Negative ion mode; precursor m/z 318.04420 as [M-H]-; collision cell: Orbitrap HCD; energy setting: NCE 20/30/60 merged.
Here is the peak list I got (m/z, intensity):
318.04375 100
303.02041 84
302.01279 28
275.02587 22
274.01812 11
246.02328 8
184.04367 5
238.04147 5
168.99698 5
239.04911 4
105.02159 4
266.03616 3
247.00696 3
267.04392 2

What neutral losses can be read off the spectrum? CH3 (a methyl radical) to 303.02041
Give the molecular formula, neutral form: C15H11ClFN3O2
Detected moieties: phenol; methoxy; aniline nitrogen; benzene ring; pyrimidine; aryl fluoride; aryl chloride
Give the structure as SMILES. COc1cc2ncnc(Nc3ccc(F)c(Cl)c3)c2cc1O
